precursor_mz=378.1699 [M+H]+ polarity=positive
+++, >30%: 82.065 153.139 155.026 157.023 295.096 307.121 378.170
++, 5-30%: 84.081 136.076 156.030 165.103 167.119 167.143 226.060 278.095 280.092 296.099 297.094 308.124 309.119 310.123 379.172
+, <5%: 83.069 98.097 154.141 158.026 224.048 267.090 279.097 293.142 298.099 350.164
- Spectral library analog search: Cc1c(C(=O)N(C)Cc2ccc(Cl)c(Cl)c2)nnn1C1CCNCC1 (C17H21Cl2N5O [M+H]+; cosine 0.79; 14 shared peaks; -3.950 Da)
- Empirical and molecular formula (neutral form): C18H24ClN5O2
- Groups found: amide; methoxy; secondary amine; benzene ring; piperidine; aryl chloride
- Top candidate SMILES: COc1ccc(Cl)cc1CN(C)C(=O)c1nnn(C2CCNCC2)c1C
- Instrument: Bruker timsTOF Pro 2
- Energy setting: 20 eV
- CCS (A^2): 187.4
